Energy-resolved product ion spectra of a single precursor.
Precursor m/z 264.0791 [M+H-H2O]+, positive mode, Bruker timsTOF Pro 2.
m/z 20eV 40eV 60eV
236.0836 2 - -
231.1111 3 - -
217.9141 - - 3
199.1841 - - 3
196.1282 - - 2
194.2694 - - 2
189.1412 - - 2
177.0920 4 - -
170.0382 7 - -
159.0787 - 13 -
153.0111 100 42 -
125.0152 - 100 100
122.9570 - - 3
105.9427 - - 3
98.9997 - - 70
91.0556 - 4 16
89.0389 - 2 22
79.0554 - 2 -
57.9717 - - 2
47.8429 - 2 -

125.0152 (C7H6Cl+) becomes the base peak at high energy, while 153.0111 (C8H6ClO+) holds that role at low energy.
Q: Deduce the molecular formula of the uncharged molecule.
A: C14H16ClNO3
Q: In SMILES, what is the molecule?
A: Cc1c(Cl)cccc1C(=O)NCC1(C(=O)O)CCC1
